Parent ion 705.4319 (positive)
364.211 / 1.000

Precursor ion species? [2M+Na]+
What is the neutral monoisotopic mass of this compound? 341.2216
Q: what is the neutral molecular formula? C19H27N5O
Instrument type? Bruker timsTOF Pro 2
CE: 20 eV
CCS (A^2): 274.5
